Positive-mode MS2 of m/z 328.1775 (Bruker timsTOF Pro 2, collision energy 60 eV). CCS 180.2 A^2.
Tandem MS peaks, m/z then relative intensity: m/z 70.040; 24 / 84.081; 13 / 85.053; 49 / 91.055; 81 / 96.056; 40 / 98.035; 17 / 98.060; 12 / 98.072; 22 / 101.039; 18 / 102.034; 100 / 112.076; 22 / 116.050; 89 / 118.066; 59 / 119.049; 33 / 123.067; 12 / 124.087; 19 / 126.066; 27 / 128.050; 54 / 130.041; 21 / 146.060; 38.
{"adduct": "[M+H]+", "fragments": "146.060 C9H8NO+; 128.050 C9H6N+; 119.049 C8H7O+; 118.066 C8H8N+; 116.050 C8H6N+; 102.034 C7H4N+; 96.056 C4H6N3+; 91.055 C7H7+", "formula": "C17H21N5O2", "groups": "tertiary amine, nitrile, benzene ring, morpholine", "smiles": "CCn1cnnc1C1CN(CCOc2ccc(C#N)cc2)CCO1"}
